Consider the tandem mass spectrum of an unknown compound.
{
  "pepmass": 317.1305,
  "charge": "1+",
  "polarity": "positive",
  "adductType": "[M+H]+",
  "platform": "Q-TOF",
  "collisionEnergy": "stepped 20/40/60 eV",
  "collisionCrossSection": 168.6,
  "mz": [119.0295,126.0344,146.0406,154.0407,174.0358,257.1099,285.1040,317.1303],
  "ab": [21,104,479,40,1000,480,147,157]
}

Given [M+H]+, one obtains M = 317.1305 - 1.0073 = 316.1232 Da.
Note: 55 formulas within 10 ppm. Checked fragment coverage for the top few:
C8H19F2N6O3P +2.5 ppm, 97%
C11H25ClN2O4S +2.7 ppm, 73%
C17H17FN2O3 +2.9 ppm, 98%
C10H25N2O5PS +3.3 ppm, 73%
Tied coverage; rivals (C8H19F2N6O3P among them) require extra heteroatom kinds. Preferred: C17H17FN2O3, +2.9 ppm, RDBE 10.
What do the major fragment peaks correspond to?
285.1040 C16H14FN2O2+, loss of methanol (CH4O)
257.1099 C15H14FN2O+, loss of C2H4O2
174.0358 C10H5FNO+, loss of C7H13NO2
146.0406 C9H5FN+, loss of C8H13NO3
126.0344 C9H4N+, loss of C8H14FNO3
Likely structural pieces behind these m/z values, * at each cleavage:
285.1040 *C(=O)C1CCCCN1C(=O)c1cc(F)cc2cccnc12
257.1099 *C1CCCCN1C(=O)c1cc(F)cc2cccnc12
174.0358 *C(=O)c1cc(F)cc2cccnc12
146.0406 *c1cc(F)cc2cccnc12
It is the C17H17FN2O3 compound drawn as c1(C(=O)N2CCCCC2C(=O)OC)cc(F)cc2cccnc12.
Closely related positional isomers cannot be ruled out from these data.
